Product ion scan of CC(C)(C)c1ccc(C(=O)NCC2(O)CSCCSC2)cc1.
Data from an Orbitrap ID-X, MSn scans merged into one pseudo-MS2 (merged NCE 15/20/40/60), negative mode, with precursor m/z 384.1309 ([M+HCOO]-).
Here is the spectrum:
44.9977 58
58.9958 35
107.0501 4
176.1076 6
214.1233 8
230.1184 14
232.1340 20
244.1340 5
260.1112 12
278.1218 41
316.1202 2
320.1146 18
338.1252 100
384.1303 2
